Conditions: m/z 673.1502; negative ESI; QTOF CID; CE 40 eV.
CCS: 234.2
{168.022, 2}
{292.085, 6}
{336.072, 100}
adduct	[2M-H]-
formula	C16H16FNO4S
groups	carboxylic acid, aniline nitrogen, sulfonamide, benzene ring, aryl fluoride
smiles	Cc1ccc(F)c(NS(=O)(=O)c2ccc(CCC(=O)O)cc2)c1
name	3-{4-[(2-fluoro-5-methylphenyl)sulfamoyl]phenyl}propanoic acid
